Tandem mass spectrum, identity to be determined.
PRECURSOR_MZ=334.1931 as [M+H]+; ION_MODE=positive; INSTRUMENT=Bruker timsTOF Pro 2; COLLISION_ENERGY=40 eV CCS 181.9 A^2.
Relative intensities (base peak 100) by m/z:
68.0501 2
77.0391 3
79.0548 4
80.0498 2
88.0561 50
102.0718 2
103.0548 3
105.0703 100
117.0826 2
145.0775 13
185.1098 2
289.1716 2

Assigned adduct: [M+H]+. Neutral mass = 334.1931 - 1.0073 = 333.1858 Da.
Tolerance 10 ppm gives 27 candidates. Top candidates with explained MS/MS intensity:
C18H24FN3O2 +1.7 ppm, 100%
C15H25F2N3O3 -1.7 ppm, 98%
C11H21F2N9O +6.3 ppm, 100%
C14H20FN9 +9.8 ppm, 98%
NOTE: C18H24FN3O2 and C11H21F2N9O tie on coverage -> reporting C18H24FN3O2 (+1.7 ppm, RDBE 8)
The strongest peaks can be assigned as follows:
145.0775 C6H10FN2O+, loss of C12H15NO
105.0703 C8H9+, loss of C10H16FN3O2
103.0548 C8H7+, loss of C10H18FN3O2
88.0561 C4H7FN+, loss of C14H18N2O2
79.0548 C6H7+, loss of C12H18FN3O2
77.0391 C6H5+, loss of C12H20FN3O2; phenyl
The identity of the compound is Cc1ccc(CN(C(=O)CN2CC(F)CC2C(N)=O)C2CC2)cc1, formula C18H24FN3O2.
